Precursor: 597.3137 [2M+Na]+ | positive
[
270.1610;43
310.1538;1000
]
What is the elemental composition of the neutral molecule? C16H21N3O2. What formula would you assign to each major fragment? 270.1610 C16H20N3O+. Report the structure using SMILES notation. O=C(C(O)C1CC1)N1Cc2ncccc2N2CCCC2C1. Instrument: Bruker timsTOF Pro 2. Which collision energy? 40 eV. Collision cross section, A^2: 242.2.
